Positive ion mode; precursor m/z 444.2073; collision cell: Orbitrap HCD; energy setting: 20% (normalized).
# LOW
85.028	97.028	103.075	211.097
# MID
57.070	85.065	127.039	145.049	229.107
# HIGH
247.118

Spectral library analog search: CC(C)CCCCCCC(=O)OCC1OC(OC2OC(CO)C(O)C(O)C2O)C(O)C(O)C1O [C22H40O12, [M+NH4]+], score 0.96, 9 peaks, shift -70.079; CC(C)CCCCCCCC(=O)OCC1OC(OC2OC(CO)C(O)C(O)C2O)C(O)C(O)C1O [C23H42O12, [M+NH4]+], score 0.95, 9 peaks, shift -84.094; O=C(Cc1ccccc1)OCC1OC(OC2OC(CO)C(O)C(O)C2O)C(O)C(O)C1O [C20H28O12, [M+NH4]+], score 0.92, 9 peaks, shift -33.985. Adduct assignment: [M+NH4]+. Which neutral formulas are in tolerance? C17H30O12 (-0.6 ppm), C21H34Cl2F2S (+2.0 ppm), C13H30Cl2F2N6O3 (+2.4 ppm), C11H27Cl2F3N10 (-3.4 ppm), C18H26N4O8 (-3.7 ppm); 84 CHNOPSFCl formulas within 5 ppm. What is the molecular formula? C17H30O12. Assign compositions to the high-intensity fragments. 247.118 C11H19O6+, 229.107 C11H17O5+, 211.097 C11H15O4+, 145.049 C6H9O4+, 127.039 C6H7O3+, 85.065 C5H9O+, 85.028 C4H5O2+, 57.070 C4H9+.
